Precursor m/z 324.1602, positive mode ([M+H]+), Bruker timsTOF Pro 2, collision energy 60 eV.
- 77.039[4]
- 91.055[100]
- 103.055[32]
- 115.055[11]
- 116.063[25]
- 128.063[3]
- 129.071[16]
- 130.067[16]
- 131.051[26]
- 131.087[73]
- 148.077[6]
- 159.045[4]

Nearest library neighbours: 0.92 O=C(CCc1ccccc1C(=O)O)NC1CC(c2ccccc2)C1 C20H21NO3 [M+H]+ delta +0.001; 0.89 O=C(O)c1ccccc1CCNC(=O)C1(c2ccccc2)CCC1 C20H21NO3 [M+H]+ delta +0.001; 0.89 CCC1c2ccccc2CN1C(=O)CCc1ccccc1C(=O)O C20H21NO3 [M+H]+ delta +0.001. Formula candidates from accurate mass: C20H21NO3 (+2.4 ppm), C12H26ClN5OS (-5.4 ppm), C15H27F2NS2 (-7.3 ppm); 33 CHNOPSFCl formulas within 10 ppm. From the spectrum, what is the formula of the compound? C20H21NO3. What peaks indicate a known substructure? 91.055 = benzyl/tropylium, 77.039 = phenyl. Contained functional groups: carboxylic acid, amide, benzene ring. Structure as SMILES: CC1Cc2ccccc2C1NC(=O)CCc1ccccc1C(=O)O.
